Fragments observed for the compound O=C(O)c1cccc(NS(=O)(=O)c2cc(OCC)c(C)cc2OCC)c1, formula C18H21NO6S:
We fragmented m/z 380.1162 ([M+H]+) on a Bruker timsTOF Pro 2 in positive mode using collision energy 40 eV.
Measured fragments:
91.055 [7]
95.050 [7] "C6H7O+"
111.046 [9]
120.045 [55] "C7H6NO+"
121.101 [8] "C9H13+"
123.044 [58] "C7H7O2+"
124.052 [82]
151.076 [82] "C9H11O2+"
152.083 [67] "C9H12O2+"
171.009 [3]
180.115 [100] "C11H16O2+"
276.114 [15]
